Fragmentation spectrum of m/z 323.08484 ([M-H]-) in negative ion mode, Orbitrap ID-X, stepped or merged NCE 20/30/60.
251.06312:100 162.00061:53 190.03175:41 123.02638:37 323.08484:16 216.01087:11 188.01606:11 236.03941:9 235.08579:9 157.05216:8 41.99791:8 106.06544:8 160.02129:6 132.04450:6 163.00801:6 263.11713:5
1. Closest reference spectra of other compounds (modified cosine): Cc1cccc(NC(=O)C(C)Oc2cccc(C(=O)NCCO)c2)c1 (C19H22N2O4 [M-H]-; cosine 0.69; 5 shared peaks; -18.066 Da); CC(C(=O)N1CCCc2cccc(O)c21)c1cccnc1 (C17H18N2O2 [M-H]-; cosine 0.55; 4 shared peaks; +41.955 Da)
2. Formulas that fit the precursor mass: C19H17O3P (+1.8 ppm), C10H15ClF2N6O2 (+2.5 ppm), C8H20ClF2N4O3P (-2.6 ppm), C12H21ClN2O4S (+3.3 ppm), C18H16N2O2S (-3.5 ppm); 36 CHNOPSFCl formulas within 5 ppm
3. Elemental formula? C18H16N2O2S
4. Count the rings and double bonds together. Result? 12
5. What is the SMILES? Cc1ccc(N2C(=O)CCSC23C(=O)Nc2ccccc23)cc1
